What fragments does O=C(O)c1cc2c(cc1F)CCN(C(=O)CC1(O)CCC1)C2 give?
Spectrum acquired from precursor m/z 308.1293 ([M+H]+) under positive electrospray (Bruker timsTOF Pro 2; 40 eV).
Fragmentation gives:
(115.055) 36 [C9H7+] | (130.065) 19 [C9H8N+] | (133.045) 10 [C9H6F+] | (135.061) 42 [C9H8F+] | (160.056) 100 [C10H7FN+] | (178.066) 15 [C10H9FNO+] | (179.050) 12 [C10H8FO2+] | (222.056) 16 [C11H9FNO3+]
CCS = 174.1
